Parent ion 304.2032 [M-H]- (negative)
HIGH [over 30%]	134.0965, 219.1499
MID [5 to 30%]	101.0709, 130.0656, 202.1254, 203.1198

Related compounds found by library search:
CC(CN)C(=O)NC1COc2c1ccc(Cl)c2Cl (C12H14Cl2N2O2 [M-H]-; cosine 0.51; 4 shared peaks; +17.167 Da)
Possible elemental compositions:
C17H27N3O2 (+0.5 ppm), C15H32NO3P (-4.9 ppm), C15H26F3N3 (+8.5 ppm); 9 CHNOPSFCl formulas within 10 ppm
Predicted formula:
C17H27N3O2
Peak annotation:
219.1499 C13H19N2O-; 203.1198 C12H15N2O-; 134.0965 C9H12N-; 101.0709 C4H9N2O-
If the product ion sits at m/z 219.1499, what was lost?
C4H7NO
Inferred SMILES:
CCCNC(=O)NC(C)(C)C(=O)NCCCc1ccccc1
Which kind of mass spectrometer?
Bruker timsTOF Pro 2
Energy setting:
40 eV
CCS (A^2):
181.5
